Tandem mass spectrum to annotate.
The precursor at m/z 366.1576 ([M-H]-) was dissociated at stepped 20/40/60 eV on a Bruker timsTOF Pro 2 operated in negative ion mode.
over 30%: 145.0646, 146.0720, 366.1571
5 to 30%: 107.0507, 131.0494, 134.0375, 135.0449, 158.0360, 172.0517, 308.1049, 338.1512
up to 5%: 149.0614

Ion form [M-H]-; neutral M computed as 366.1576 + 1.0073 = 367.1649.
58 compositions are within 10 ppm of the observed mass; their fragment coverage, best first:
C19H21N5O3 +1.2 ppm, 100%
C16H22FN5O4 -1.9 ppm, 100%
C14H22ClN9O +3.5 ppm, 100%
Candidate C19H21N5O3 preferred (+1.2 ppm, RDBE 12); candidates such as C16H22FN5O4 achieve the same coverage only with more heteroatom kinds.
Assign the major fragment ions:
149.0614 C9H9O2-, loss of C10H11N5O
145.0646 C10H9O-, loss of C9H11N5O2
135.0449 C8H7O2-, loss of C11H13N5O
131.0494 C9H7O-, loss of C10H13N5O2
107.0507 C7H7O-, loss of C12H13N5O2
Fragment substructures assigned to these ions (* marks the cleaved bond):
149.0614 *Cc1ccc(OC)c(OC)c1
135.0449 *c1ccc(OC)c(OC)c1
Annotation: COc1ccc(CCC(=O)Nc2cccc(-n3nnnc3C)c2)cc1OC, C19H21N5O3
